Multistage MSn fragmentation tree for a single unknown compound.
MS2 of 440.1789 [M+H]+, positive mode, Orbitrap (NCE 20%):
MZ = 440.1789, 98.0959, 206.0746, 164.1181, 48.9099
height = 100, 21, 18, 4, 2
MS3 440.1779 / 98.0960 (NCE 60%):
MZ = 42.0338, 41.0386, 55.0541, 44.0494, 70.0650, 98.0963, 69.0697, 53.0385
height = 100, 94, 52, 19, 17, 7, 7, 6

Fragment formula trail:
C21H25F3N3O4+, minus C15H13F3N2O4 gives C6H12N+
Formula	C21H24F3N3O4
Smiles	c1(OC)cn(CC(=O)Nc2ccc(OC(F)(F)F)cc2)c(CN2CCCCC2)cc1=O
